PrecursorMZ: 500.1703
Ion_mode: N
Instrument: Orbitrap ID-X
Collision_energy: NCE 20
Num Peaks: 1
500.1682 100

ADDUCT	[M-H]-
FORMULA	C28H22F3N5O
